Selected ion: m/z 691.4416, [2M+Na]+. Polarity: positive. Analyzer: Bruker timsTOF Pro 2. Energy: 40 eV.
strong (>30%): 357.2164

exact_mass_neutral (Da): 334.2256. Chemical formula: C19H30N2O3. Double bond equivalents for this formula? 6.
